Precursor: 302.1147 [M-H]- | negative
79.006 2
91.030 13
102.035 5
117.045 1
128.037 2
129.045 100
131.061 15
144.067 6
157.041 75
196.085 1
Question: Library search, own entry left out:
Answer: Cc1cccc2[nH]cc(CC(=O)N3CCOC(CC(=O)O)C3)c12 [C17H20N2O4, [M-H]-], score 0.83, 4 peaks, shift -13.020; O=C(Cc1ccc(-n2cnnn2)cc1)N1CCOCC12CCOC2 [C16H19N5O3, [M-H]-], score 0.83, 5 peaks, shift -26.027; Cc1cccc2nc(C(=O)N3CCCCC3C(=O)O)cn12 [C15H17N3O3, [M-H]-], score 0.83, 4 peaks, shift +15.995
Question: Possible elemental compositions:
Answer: C15H17N3O4 (+0.2 ppm), C15H23ClFNS (-1.3 ppm), C12H21ClF3NO2 (+2.3 ppm), C13H22NO5P (-5.2 ppm), C14H22ClNO4 (-5.8 ppm); 36 CHNOPSFCl formulas within 10 ppm
Question: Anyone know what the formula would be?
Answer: C15H17N3O4
Question: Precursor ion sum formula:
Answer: C15H16N3O4-
Question: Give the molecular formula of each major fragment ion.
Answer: 157.041 C9H5N2O-; 131.061 C8H7N2-; 129.045 C8H5N2-
Question: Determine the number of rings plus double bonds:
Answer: 9
Question: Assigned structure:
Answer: c1cccc2nc(CC(=O)N3CCOC(CC(=O)O)C3)cn12
Question: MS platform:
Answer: Bruker timsTOF Pro 2
Question: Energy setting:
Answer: 60 eV
Question: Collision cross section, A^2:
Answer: 168.4
